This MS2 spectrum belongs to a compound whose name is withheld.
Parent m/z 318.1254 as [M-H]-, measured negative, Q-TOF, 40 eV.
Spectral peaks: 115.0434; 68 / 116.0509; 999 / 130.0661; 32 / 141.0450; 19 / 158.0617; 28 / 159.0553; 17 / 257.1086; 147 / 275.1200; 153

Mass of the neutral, [M-H]- basis: 318.1254 + 1.0073 = 319.1327 Da
10 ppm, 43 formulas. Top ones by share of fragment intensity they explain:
C10H19FN7O2P +1.5 ppm, 100%
C19H17N3O2 +1.9 ppm, 98%
C9H15F2N9O2 +3.1 ppm, 100%
Tied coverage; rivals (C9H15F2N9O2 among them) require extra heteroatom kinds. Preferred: C19H17N3O2, +1.9 ppm, RDBE 13.
Fragment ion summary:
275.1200 C18H15N2O-, loss of isocyanic acid (CHNO)
257.1086 C18H13N2-, loss of CH3NO2
130.0661 C9H8N-, loss of C10H8N2O2
116.0509 C8H6N-, loss of C11H10N2O2
115.0434 C8H5N-, loss of C11H11N2O2
Observed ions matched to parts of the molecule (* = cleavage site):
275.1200 *C1c2ccccc2CCN1C(=O)c1cc2ccccc2[nH]1
130.0661 *C1c2ccccc2CCN1*
116.0509 *c1cc2ccccc2[nH]1
115.0434 *c1cc2ccccc2[nH]1
Result: 2-(1H-indole-2-carbonyl)-1,2,3,4-tetrahydroisoquinoline-1-carboxamide | C19H17N3O2 | NC(=O)C1c2ccccc2CCN1C(=O)c1cc2ccccc2[nH]1
